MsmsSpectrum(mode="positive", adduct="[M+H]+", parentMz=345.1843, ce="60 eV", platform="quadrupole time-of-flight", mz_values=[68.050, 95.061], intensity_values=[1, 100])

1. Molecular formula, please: C17H21FN6O
2. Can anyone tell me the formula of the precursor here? C17H22FN6O+
3. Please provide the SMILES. CN(CC1CC(F)CN1Cc1cnn(C)c1)C(=O)c1cc(C#N)c[nH]1
